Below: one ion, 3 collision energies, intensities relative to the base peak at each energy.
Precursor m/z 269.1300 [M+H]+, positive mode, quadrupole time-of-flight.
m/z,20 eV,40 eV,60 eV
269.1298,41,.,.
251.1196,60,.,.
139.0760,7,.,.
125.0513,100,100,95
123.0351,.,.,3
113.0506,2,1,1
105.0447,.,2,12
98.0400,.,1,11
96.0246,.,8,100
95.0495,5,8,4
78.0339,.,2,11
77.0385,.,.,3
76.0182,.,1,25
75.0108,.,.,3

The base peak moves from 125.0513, C6H6FN2+, at the lowest energy to 96.0246, C5H3FN+, at the highest.
Molecular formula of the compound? C13H17FN2O3
Structural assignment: Fc1cccnc1NCC(C(=O)O)C1CCOCC1
